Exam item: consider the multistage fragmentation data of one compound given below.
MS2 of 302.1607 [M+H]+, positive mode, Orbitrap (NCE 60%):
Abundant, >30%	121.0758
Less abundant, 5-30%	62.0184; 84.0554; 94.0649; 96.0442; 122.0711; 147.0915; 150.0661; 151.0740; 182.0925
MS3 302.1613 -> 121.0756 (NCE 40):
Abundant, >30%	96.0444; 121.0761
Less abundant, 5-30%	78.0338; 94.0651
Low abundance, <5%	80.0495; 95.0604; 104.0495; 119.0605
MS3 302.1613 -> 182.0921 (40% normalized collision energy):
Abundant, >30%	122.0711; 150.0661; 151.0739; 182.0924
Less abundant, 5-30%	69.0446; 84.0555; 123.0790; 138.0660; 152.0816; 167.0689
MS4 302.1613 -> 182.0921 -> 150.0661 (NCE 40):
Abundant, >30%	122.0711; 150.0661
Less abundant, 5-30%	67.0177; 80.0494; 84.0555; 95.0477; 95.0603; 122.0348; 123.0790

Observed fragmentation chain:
C15H20N5O2+ -(C8H11N3O2)-> C7H9N2+
C15H20N5O2+ -(C7H8N2)-> C8H12N3O2+ -(CH4O)-> C7H8N3O+
Q: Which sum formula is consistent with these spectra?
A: C15H19N5O2
Q: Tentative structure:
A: COCc1cc(=O)nc(N2CCN(c3ccccn3)CC2)[nH]1
